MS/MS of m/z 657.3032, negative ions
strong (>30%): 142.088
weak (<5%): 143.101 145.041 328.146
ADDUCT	[2M-H]-
FORMULA	C15H21F2N3O3
SMILES	Cc1nn(C(F)F)c(C)c1CC(=O)NC1(C(=O)O)CCCCC1
INSTRUMENT	Bruker timsTOF Pro 2
COLLISION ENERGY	60 eV
CCS	248.7
